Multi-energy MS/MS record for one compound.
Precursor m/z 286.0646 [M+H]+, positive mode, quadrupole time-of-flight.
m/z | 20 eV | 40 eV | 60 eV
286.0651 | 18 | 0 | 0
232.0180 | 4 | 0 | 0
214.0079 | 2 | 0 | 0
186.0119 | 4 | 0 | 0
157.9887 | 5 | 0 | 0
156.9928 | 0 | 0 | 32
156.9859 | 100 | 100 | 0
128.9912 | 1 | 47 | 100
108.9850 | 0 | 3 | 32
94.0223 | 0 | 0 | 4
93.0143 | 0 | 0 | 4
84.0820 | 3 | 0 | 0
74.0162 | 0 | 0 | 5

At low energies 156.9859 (C7H3ClFO+) dominates the spectrum; 128.9912 (C6H3ClF+) does so at high energies.
fragments	156.9859 C7H3ClFO+; 128.9912 C6H3ClF+
formula	C13H13ClFNO3
smiles	O=C(O)CN(CC1CC1)C(=O)c1ccc(F)c(Cl)c1
